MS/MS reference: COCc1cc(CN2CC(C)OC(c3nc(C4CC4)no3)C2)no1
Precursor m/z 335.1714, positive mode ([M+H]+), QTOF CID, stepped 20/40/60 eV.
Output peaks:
(335.172 100) (C16H23N4O4+); (222.124 71) (C11H16N3O2+); (112.076 50) (C6H10NO+); (225.124 18) (C11H17N2O3+); (95.060 16) (C5H7N2+); (195.114 11) (C10H15N2O2+); (99.068 6); (84.081 6) (C5H10N+)
